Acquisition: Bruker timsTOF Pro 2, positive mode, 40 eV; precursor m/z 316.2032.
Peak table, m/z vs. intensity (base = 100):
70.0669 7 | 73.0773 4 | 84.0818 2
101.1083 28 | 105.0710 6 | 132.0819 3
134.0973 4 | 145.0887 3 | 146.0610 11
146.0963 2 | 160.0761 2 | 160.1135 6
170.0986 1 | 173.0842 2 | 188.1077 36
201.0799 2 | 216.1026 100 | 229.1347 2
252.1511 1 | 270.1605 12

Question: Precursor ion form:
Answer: [M+H]+
Question: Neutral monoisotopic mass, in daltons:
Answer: 315.1947
Question: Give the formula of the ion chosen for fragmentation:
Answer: C18H26N3O2+
Question: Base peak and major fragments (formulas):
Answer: 270.1605 C16H20N3O+; 216.1026 C13H14NO2+; 188.1077 C12H14NO+; 160.1135 C11H14N+; 146.0610 C9H8NO+; 105.0710 C8H9+; 101.1083 C5H13N2+; 70.0669 C4H8N+
Question: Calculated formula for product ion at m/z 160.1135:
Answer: C11H14N+
Question: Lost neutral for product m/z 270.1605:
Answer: C2H6O
Question: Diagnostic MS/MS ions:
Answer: 70.0669 = pyrrolinium (proline/pyrrolidine immonium)
Question: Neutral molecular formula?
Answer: C18H25N3O2
Question: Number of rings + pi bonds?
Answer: 8
Question: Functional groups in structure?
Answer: amide, lactam, secondary amine, benzene ring, pyrrolidine
Question: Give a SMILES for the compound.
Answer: Cc1ccc(N2CCC(C(=O)N(C)C3CCNC3)C2=O)cc1C
